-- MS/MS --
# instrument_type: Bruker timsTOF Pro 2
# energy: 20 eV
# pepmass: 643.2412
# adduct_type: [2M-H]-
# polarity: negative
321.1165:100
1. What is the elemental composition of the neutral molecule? C15H16F2N4O2
2. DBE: 9
